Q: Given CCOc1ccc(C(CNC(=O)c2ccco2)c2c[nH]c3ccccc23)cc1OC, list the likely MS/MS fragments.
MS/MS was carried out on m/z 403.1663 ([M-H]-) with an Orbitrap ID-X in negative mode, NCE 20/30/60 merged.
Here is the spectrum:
41.998  540 CNO-
110.024  913 C5H4NO2-
207.068  84
208.076  68 C14H10NO-
235.063  634 C15H9NO2-
236.071  434 C15H10NO2-
250.086  999 C16H12NO2-
251.094  88 C16H13NO2-
403.164  981 C24H23N2O4-
